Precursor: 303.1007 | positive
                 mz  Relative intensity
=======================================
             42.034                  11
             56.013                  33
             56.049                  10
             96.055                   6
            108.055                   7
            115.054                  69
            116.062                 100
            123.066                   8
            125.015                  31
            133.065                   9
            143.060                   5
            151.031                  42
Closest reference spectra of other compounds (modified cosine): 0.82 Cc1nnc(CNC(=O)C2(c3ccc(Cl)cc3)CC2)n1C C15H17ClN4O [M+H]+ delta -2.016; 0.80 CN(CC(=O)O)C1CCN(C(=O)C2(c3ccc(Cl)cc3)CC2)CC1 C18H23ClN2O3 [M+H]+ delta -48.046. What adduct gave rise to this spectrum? [M+H]+. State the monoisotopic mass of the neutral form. 302.0934. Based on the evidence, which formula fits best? C15H15ClN4O. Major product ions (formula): 151.031 C9H8Cl+, 125.015 C7H6Cl+, 123.066 C5H7N4+, 116.062 C9H8+, 115.054 C9H7+, 56.049 C3H6N+, 56.013 C2H2NO+, 42.034 C2H4N+. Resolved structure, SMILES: O=C(N1CCn2ncnc2C1)C1(c2cccc(Cl)c2)CC1. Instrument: Orbitrap ID-X. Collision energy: NCE 60%.
